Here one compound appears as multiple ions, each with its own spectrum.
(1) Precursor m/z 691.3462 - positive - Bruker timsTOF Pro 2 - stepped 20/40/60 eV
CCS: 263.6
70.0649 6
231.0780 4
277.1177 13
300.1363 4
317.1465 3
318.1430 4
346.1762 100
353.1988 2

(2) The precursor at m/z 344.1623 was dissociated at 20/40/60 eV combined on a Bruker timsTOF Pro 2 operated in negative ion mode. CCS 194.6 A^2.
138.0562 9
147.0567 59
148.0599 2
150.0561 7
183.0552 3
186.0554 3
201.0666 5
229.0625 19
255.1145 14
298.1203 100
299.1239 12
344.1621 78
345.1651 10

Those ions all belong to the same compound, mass 345.1695 from 691.3462 as [2M+H]+, 345.1696 from 344.1623 as [M-H]-.
Formula	C18H23N3O4
Fragments	from the [M-H]- precursor, 298.1203 C16H16N3O3-, 255.1145 C15H15N2O2-, 229.0625 C12H9N2O3-, 147.0567 C8H7N2O-, 138.0562 C7H8NO2-
Name	ethyl N-[3-(1-cyclopropyl-5-oxopyrrolidine-3-amido)-2-methylphenyl]carbamate
Smiles	CCOC(=O)Nc1cccc(NC(=O)C2CC(=O)N(C3CC3)C2)c1C
